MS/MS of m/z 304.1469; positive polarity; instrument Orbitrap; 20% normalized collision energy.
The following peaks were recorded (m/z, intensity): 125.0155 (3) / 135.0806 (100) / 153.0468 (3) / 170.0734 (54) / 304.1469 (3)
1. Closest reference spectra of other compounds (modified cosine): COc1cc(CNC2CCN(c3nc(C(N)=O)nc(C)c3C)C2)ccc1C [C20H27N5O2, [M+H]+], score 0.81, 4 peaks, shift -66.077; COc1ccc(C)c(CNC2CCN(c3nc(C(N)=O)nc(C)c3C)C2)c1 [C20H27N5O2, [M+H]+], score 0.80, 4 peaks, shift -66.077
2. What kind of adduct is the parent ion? [M+H]+
3. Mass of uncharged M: 303.1390
4. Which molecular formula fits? C18H22ClNO
5. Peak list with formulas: 170.0734 C9H13ClN+; 135.0806 C9H11O+; 125.0155 C7H6Cl+
6. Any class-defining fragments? 125.0155 = chlorobenzyl
7. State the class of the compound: Benzenoids > Benzene and substituted derivatives > Phenylpropylamines
8. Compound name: Tecalcet
9. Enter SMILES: COc1cccc(C(C)NCCCc2ccccc2Cl)c1
